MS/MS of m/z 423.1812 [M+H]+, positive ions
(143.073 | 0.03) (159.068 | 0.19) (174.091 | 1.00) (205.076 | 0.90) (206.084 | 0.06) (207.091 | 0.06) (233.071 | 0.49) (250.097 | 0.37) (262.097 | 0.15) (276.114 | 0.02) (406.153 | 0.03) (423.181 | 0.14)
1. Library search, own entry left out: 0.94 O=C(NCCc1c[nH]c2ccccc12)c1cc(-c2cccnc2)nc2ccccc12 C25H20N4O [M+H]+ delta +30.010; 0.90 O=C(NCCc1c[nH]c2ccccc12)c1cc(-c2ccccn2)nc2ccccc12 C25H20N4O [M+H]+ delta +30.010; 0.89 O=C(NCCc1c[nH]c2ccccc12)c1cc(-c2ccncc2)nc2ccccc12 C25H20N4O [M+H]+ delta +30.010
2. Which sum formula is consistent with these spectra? C26H22N4O2
3. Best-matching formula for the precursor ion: C26H23N4O2+
4. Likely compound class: Organoheterocyclic compounds / Quinolines and derivatives
5. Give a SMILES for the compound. COc1ccc2[nH]cc(CCNC(=O)c3cc(-c4ccccn4)nc4ccccc34)c2c1
6. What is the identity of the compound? N-[2-(5-METHOXY-1H-INDOL-3-YL)ETHYL]-2-(PYRIDIN-2-YL)QUINOLINE-4-CARBOXAMIDE
7. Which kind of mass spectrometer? Orbitrap ID-X
8. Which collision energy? 45% (normalized)
